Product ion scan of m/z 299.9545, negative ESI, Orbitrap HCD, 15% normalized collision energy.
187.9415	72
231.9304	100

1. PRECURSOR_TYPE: [M+Cl]-
2. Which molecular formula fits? C10H8BrN3O
